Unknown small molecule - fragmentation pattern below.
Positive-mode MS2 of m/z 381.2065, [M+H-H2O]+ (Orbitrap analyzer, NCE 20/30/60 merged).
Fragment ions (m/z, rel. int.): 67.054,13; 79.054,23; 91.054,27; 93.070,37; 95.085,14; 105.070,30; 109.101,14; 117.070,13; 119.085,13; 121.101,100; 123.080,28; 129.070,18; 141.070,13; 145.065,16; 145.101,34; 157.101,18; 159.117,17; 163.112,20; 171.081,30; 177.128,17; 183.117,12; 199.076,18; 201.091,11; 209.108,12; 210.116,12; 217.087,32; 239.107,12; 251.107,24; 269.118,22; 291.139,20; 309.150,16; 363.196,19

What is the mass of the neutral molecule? 398.2093. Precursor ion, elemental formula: C24H29O4+. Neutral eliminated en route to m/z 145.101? C13H16O4. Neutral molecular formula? C24H30O5. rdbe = 10. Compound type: Fatty alcohols. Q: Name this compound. beraprost. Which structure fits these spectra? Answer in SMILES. CC#CCC(C)C(O)C=CC1C(O)CC2Oc3c(CCCC(=O)O)cccc3C21.
